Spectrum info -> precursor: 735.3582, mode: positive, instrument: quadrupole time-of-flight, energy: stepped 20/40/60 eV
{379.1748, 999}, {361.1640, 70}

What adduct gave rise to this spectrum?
[2M+Na]+
Anyone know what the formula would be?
C19H24N4O3
